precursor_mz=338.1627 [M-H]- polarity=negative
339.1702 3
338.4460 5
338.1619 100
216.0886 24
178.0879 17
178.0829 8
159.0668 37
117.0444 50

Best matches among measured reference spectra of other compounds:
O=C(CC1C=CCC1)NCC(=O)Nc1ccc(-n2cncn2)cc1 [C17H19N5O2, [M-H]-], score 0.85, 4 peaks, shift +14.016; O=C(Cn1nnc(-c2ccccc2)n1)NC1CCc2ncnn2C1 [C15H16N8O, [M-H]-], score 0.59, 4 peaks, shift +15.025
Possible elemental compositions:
C15H30FNO2S2 (-0.7 ppm), C18H21N5O2 (+1.3 ppm), C10H25N7O4S (+3.3 ppm), C18H26FNO2S (+9.3 ppm); 33 CHNOPSFCl formulas within 10 ppm
Formula:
C18H21N5O2
Formula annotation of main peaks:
216.0886 C10H10N5O-, 159.0668 C8H7N4-, 117.0444 C7H5N2-
Single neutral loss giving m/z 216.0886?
C8H10O
Propose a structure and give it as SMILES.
O=C(CNC(=O)C1CC2CCC1C2)Nc1ccc(-n2cncn2)cc1
Which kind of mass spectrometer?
Bruker timsTOF Pro 2
CE:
20/40/60 eV combined
CCS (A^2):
197.8
